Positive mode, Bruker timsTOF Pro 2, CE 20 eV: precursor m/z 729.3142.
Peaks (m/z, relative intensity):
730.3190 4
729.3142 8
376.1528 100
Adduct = [2M+Na]+
Neutral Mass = 353.1627
Formula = C21H23NO4
